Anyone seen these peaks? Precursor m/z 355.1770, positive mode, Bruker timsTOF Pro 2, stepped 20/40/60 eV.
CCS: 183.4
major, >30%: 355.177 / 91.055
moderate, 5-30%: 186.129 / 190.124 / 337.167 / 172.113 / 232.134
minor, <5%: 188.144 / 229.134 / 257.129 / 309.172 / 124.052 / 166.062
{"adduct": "[M+H]+", "neutral_mass": "354.1692", "precursor_ion": "C19H23N4O3+", "fragments": "337.167 C19H21N4O2+, 190.124 C12H16NO+, 186.129 C13H16N+, 172.113 C12H14N+, 91.055 C7H7+", "neutral_losses": "H2O (water) to 337.167", "diagnostic_ions": "91.055 = benzyl/tropylium", "formula": "C19H22N4O3", "rdbe": "11", "groups": "alcohol; tertiary amine; benzene ring; piperidine", "smiles": "Cc1ocnc1-c1noc(CC2(O)CCCN(Cc3ccccc3)C2)n1"}
